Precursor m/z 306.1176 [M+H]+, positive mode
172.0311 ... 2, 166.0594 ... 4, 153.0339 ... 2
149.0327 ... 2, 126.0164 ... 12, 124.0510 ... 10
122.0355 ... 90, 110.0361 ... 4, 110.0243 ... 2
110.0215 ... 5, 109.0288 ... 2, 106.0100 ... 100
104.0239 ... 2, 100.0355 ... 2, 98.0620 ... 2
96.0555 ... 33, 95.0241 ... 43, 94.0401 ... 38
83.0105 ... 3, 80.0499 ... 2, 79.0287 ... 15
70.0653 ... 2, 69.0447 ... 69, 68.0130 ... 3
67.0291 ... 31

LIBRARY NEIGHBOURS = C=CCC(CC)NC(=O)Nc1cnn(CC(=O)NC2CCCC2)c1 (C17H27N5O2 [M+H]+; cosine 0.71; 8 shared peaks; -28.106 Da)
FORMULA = C11H14F3N5O2
SMILES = FC(F)(F)CNC(=O)Nc1cnn(CC(=O)NC2CC2)c1
INSTRUMENT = Bruker timsTOF Pro 2
COLLISION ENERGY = 60 eV
CCS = 172.6
